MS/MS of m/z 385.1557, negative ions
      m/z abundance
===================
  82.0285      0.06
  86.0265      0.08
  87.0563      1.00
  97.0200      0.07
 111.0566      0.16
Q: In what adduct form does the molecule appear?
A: [M+HCOO]-
Q: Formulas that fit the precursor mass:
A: C13H18F2N8O (+1.0 ppm), C15H24N4O3S (+1.7 ppm), C15H27ClF2N2S (+6.9 ppm); 46 CHNOPSFCl formulas within 10 ppm
Q: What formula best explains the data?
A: C15H24N4O3S
Q: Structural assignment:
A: Cc1ccsc1CNC(=O)N1CCOC(CN(C)CC(N)=O)C1
Q: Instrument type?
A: Bruker timsTOF Pro 2
Q: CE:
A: 60 eV
Q: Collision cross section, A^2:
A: 189.3
